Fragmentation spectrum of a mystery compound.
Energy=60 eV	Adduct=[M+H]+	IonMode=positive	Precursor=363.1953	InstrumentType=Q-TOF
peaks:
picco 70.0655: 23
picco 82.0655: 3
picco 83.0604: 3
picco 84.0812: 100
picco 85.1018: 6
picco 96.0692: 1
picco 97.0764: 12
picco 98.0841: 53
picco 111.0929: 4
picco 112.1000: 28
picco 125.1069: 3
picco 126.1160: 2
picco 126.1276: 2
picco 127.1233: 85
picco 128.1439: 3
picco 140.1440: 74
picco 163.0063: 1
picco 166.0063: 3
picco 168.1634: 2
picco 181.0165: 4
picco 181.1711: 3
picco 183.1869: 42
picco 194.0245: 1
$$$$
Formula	C19H27ClN4O
Smiles	CC(C)(C)CCN1CCN(Cc2nc3ccc(Cl)cc3c(=O)[nH]2)CC1
